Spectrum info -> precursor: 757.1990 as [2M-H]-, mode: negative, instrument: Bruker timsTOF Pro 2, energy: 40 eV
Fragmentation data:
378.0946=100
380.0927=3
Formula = C17H21N3O3S2
Precursor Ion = C34H41N6O6S4-
